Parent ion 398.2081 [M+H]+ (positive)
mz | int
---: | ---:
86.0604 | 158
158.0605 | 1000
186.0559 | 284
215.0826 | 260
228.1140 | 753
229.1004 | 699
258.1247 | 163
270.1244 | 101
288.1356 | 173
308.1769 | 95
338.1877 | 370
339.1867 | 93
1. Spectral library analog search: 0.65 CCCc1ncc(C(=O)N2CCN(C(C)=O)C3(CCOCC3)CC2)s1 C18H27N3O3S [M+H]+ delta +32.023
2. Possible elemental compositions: C22H27N3O4 (+1.7 ppm), C20H32NO5P (-2.5 ppm), C13H32N7O3PS (-4.2 ppm), C12H28ClF4N7O (+7.1 ppm), C15H27ClF3N7 (+10.0 ppm); 72 CHNOPSFCl formulas within 10 ppm
3. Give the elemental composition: C22H27N3O4
4. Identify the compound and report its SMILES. COc1ccc2nc(C(=O)N3CCN(C(C)=O)C4(CCOCC4)CC3)ccc2c1
5. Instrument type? Bruker timsTOF Pro 2
6. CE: 40 eV
7. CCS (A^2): 191.9
